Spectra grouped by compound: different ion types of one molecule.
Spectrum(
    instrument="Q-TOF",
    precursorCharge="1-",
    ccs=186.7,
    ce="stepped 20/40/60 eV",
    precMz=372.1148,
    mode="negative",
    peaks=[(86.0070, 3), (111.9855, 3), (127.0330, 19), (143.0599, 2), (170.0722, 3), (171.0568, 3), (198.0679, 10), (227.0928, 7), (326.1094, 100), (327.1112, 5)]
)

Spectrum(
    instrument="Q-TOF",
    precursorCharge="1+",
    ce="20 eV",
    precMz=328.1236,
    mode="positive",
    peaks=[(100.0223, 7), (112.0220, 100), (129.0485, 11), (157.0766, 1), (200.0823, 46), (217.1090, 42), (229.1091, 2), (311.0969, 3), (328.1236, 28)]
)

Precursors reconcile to 327.1166 from 372.1148 as [M+HCOO]-, 327.1163 from 328.1236 as [M+H]+.
Formula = C16H17N5OS
Fragments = from the [M+HCOO]- precursor, 326.1094 C16H16N5OS-, 227.0928 C12H11N4O-, 198.0679 C11H8N3O-, 127.0330 C5H7N2S-, 86.0070 C3H4NS-
Smiles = Cc1ncc(CNC(=O)NCc2cccc(-n3cccn3)c2)s1
